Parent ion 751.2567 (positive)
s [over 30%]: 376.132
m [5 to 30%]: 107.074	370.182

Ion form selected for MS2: [2M+H]+. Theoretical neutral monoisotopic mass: 375.1253. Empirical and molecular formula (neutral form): C18H21N3O4S. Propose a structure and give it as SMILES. Cn1cc(NS(=O)(=O)c2cc(C(=O)O)cc3c2CCCC3)c(C2CC2)n1. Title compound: 4-[(3-cyclopropyl-1-methyl-1H-pyrazol-4-yl)sulfamoyl]-5,6,7,8-tetrahydronaphthalene-2-carboxylic acid. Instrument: Bruker timsTOF Pro 2. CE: 40 eV. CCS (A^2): 262.4.
